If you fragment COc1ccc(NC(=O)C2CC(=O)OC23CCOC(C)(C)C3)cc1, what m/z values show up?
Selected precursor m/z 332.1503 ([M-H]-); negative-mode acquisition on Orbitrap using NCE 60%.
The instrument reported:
107.037 ... 22 / 134.024 ... 52 / 160.039 ... 7 / 161.047 ... 100 / 176.070 ... 7 / 188.034 ... 11 / 189.042 ... 15 / 204.065 ... 4
